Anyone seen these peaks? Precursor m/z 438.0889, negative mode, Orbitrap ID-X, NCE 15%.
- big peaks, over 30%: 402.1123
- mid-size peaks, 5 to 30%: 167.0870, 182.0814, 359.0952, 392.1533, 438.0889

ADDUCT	[M+Cl]-
FORMULA	C22H18ClN5O
NEUTRAL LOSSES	ClH (hydrogen chloride) to 402.1123
GROUPS	amide; benzene ring; aryl chloride
SMILES	O=C(NCc1nnnn1-c1ccc(Cl)cc1)C(c1ccccc1)c1ccccc1
